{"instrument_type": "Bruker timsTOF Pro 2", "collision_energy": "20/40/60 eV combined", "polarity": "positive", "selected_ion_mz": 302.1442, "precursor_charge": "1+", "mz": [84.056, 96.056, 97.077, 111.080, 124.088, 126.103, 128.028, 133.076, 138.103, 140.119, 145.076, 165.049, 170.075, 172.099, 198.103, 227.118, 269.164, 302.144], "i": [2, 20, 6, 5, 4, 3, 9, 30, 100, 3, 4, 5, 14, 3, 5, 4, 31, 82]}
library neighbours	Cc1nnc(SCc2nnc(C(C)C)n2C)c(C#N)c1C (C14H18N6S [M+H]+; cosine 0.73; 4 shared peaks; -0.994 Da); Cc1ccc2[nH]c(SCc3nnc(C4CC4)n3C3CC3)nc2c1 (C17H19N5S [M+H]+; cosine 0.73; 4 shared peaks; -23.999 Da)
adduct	[M+H]+
formula	C15H19N5S
groups	thioether; benzene ring; imidazole
name	5-methyl-2-{[(5-methyl-4-propyl-4H-1,2,4-triazol-3-yl)methyl]sulfanyl}-1H-1,3-benzodiazole
smiles	CCCn1c(C)nnc1CSc1nc2cc(C)ccc2[nH]1
